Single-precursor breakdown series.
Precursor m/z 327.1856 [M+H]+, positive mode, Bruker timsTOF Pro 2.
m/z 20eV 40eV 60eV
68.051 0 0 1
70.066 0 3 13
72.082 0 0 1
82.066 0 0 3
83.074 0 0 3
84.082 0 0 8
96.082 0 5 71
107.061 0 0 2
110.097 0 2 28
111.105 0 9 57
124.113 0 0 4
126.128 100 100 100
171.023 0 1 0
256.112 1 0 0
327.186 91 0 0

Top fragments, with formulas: 126.128 C8H16N+; 111.105 C7H13N+; 110.097 C7H12N+; 96.082 C6H10N+; 70.066 C4H8N+. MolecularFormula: C15H26N4O2S. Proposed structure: CN(C(C)(C)CN1CCCC1)S(=O)(=O)c1cnc2n1CCC2.
